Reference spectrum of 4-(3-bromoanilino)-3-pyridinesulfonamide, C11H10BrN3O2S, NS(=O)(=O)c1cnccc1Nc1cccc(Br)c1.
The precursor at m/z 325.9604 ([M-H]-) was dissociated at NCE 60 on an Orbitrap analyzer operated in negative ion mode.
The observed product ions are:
strong (>30%): 78.919
medium (5-30%): 92.038 108.033
weak (<5%): 77.965 168.953
